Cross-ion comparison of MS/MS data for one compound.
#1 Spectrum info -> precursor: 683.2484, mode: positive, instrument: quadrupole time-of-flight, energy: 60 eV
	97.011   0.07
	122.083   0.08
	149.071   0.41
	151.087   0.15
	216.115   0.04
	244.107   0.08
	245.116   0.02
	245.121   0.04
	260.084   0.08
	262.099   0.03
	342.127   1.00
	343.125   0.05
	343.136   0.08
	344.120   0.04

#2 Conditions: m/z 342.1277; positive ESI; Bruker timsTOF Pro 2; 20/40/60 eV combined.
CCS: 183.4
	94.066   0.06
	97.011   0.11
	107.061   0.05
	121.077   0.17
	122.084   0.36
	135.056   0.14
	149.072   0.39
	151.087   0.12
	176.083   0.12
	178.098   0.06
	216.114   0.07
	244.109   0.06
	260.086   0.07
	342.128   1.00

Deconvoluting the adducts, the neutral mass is 341.1206 from 683.2484 as [2M+H]+, 341.1204 from 342.1277 as [M+H]+.
FORMULA: C18H19N3O2S
FRAGMENTS: from the [M+H]+ precursor, 151.087 C8H11N2O+; 149.072 C8H9N2O+; 135.056 C7H7N2O+; 122.084 C7H10N2+; 121.077 C7H9N2+
SMILES: c1(C(=O)N(Cc2ccco2)Cc2cccs2)ccc(N(C)C)nc1
